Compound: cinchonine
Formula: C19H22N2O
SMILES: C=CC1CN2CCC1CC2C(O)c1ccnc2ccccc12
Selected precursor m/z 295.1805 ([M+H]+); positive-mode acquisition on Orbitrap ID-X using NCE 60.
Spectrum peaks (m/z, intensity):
big peaks, >30%: m/z 79.0542 [C6H7+],81.0699 [C6H9+],130.0654 [C9H8N+],142.0655 [C10H8N+],156.0811 [C11H10N+],168.0812 [C12H10N+]
mid-size peaks, 5-30%: m/z 67.0542 [C5H7+],154.0655 [C11H8N+]
